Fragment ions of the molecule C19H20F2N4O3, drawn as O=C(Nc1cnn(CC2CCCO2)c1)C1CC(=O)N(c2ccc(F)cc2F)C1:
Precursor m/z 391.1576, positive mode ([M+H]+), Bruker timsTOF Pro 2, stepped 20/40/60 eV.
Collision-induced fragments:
MZ & intensity \\
67.0542 & 21 \\
85.0650 & 68 \\
95.0294 & 40 \\
138.0669 & 41 \\
142.0470 & 429 \\
166.0613 & 48 \\
168.1144 & 59 \\
222.1242 & 206 \\
250.1194 & 140 \\
391.1586 & 999 \\
Collision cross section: 197.3
